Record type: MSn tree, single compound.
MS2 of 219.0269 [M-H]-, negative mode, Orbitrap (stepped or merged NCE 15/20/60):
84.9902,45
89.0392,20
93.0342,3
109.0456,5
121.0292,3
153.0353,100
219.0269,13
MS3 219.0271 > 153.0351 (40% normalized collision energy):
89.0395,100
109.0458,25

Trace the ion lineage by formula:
C9H6F3O3- -(CF2O)-> C8H6FO2-
formula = C9H7F3O3
smiles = C(F)(F)(F)OCc1ccc(C(=O)O)cc1
name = 4-[(TRIFLUOROMETHOXY)METHYL]BENZOIC ACID
